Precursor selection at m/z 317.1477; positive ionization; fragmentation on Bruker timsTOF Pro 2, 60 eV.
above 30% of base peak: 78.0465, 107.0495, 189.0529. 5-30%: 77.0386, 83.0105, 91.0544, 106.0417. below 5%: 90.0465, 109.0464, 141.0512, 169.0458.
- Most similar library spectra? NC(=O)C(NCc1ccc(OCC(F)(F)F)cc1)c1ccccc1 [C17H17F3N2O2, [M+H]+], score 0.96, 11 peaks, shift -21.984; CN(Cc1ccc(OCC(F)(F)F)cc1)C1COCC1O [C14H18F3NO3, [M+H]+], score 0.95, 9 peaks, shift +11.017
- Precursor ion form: [M+H]+
- Assigned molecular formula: C15H19F3N2O2
- Which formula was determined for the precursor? C15H20F3N2O2+
- Which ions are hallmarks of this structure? 107.0495 = hydroxybenzyl; 91.0544 = benzyl/tropylium; 77.0386 = phenyl
- What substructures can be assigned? lactam; secondary amine; benzene ring; trifluoromethyl
- Best-matching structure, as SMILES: O=C1NCCCCC1NCc1ccc(OCC(F)(F)F)cc1
- Record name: 3-({[4-(2,2,2-trifluoroethoxy)phenyl]methyl}amino)azepan-2-one
